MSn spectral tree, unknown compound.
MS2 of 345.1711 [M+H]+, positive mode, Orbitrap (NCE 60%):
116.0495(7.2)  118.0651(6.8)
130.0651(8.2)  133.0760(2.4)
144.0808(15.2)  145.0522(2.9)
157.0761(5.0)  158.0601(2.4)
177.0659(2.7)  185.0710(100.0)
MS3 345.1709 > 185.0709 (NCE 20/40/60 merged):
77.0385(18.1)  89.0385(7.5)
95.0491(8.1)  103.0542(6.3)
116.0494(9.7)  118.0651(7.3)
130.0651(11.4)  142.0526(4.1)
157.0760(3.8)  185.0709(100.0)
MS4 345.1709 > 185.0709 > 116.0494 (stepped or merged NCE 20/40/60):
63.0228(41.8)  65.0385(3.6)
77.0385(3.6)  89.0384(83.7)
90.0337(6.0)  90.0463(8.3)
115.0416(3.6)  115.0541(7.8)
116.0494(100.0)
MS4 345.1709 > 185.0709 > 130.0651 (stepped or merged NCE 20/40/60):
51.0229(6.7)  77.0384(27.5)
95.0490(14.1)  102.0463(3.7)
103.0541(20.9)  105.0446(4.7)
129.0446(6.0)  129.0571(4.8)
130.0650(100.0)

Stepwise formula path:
C21H21N4O+ -(C10H12N2)-> C11H9N2O+ -(C3H3NO)-> C8H6N+
C21H21N4O+ -(C10H12N2)-> C11H9N2O+ -(C2HNO)-> C9H8N+
{"formula": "C21H20N4O", "smiles": "c1(C)cnn(-c2ccccc2)c1C(=O)NCCc1c[nH]c2ccccc12"}
